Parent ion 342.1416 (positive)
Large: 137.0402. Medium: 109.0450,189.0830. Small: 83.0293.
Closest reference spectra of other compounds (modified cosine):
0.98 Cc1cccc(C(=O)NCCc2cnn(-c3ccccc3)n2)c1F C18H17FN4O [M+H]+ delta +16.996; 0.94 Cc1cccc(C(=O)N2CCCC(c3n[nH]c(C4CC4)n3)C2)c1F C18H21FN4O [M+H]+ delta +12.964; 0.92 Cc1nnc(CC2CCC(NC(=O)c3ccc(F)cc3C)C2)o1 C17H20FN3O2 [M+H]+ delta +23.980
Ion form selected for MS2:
[M+H]+
Which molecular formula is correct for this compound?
C19H17F2N3O
Key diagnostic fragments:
109.0450 = fluorobenzyl
Identify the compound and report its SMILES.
Cc1cccc(C(=O)NCCc2ccn(-c3ccc(F)cc3)n2)c1F
Which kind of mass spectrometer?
Bruker timsTOF Pro 2
Collision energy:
40 eV
CCS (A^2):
178.7
